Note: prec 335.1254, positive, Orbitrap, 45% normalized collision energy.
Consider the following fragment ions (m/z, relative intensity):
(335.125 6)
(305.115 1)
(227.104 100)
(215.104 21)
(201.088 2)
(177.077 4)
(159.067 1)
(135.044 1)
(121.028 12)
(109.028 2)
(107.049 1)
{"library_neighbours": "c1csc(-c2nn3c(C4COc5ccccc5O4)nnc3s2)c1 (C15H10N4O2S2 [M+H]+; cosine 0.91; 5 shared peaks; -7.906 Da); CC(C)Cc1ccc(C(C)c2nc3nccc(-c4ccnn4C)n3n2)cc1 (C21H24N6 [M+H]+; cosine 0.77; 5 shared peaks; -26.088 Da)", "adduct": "[M+H]+", "candidate_formulas": "C17H14N6O2 (+0.9 ppm), C10H20F2N2O8 (-1.9 ppm), C16H18F4O3 (-3.2 ppm); 41 CHNOPSFCl formulas within 5 ppm", "formula": "C17H14N6O2", "fragments": "227.104 C11H11N6+, 215.104 C10H11N6+, 121.028 C7H5O2+", "groups": "benzene ring; pyrazole; pyrimidine", "smiles": "O1CC(c2nc3nccc(-c4ccnn4C)n3n2)Oc2ccccc21"}
